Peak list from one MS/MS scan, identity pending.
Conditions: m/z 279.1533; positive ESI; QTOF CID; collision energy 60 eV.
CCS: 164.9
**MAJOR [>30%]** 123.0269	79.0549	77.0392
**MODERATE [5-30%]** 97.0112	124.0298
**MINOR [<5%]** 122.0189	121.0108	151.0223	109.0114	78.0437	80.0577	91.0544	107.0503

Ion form [M+H]+; neutral M computed as 279.1533 - 1.0073 = 278.1460.
For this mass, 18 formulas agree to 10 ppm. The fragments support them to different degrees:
C10H17F3N6 -2.4 ppm, 43%
C15H22N2OS +2.7 ppm, 96%
C8H19FN8S +8.2 ppm, 93%
m/z 151.0223 cannot arise from C8H19FN8S, but from C15H22N2OS it is readily C8H7OS+.
Given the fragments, C15H22N2OS is the most plausible formula (+2.7 ppm; RDBE 6).
How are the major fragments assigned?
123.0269 C7H7S+, loss of C8H16N2O
122.0189 C7H6S+, loss of C8H17N2O
121.0108 C7H5S+, loss of C8H18N2O
97.0112 C5H5S+, loss of C10H18N2O
79.0549 C6H7+, loss of C9H16N2OS
These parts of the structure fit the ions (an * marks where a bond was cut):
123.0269 *c1sccc1C1CC1
122.0189 *c1sccc1C1CC1
121.0108 *c1sccc1C1CC1
What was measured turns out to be CC(N)C1CCCN(C(=O)c2sccc2C2CC2)C1, i.e. C15H22N2OS.
